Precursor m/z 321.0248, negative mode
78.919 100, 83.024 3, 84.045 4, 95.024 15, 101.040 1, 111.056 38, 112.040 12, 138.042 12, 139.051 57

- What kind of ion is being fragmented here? [M-H]-
- What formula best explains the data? C14H15BrN2O2
- Annotated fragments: 139.051 C6H7N2O2-; 138.042 C6H6N2O2-; 111.056 C5H7N2O-; 95.024 C4H3N2O-; 84.045 C4H6NO-; 78.919 Br-
- Please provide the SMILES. CCc1oncc1NC(=O)CCc1ccccc1Br
- Which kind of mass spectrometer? Bruker timsTOF Pro 2
- CE: 40 eV
- Collision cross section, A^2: 165.5
